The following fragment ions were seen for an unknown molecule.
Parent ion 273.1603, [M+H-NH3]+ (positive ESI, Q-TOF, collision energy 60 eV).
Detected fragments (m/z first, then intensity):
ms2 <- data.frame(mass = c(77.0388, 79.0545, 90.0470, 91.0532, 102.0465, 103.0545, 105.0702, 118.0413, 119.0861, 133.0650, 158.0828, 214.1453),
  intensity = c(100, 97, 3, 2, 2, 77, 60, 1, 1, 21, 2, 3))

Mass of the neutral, [M+H-NH3]+ basis: 273.1603 + 16.0193 = 289.1796 Da
Searched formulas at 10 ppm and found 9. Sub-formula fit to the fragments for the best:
C9H23N9S -0.5 ppm, 92%
C16H23N3O2 +1.9 ppm, 98%
C11H24ClN7 +4.8 ppm, 76%
C9H20FN9O +7.2 ppm, 98%
Tied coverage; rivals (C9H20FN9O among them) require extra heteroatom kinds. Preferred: C16H23N3O2, +1.9 ppm, RDBE 7.
Reading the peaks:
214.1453 C14H18N2+, loss of C2H3O2
133.0650 C9H9O+, loss of C7H12N2O
105.0702 C8H9+, loss of C8H12N2O2
103.0545 C8H7+, loss of C8H14N2O2
79.0545 C6H7+, loss of C10H14N2O2
77.0388 C6H5+, loss of C10H16N2O2; phenyl
Substructures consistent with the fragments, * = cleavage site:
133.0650 *C(=O)c1ccc(CC)cc1
105.0702 *c1ccc(CC)cc1
103.0545 *c1ccc(CC)cc1
79.0545 *c1ccc(*)cc1
The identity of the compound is CCc1ccc(C(=O)N2CCCCC2CNC(N)=O)cc1, formula C16H23N3O2.
